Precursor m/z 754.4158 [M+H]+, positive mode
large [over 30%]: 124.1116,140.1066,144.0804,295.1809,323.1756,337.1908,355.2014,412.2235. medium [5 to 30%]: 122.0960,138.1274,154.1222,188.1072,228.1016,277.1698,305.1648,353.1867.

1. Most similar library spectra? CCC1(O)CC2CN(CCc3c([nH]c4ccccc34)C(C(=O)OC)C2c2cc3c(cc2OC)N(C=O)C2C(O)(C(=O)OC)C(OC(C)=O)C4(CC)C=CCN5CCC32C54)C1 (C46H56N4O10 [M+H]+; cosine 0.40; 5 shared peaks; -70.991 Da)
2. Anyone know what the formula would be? C43H55N5O7
3. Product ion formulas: 355.2014 C21H27N2O3+, 295.1809 C19H23N2O+, 124.1116 C8H14N+
4. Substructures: ester, amide, alcohol, methoxy, tertiary amine, aniline nitrogen, benzene ring
5. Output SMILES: CCC1(O)CC2CN(CCc3c([nH]c4ccccc34)C(C(=O)OC)(c3cc4c(cc3OC)N(C)C3C(O)(C(N)=O)C(O)C5(CC)C=CCN6CCC43C65)C2)C1
6. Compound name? Desacetylvinblastine amide
7. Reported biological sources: Catharanthus roseus
8. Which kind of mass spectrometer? Orbitrap ID-X
9. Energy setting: 45% (normalized)
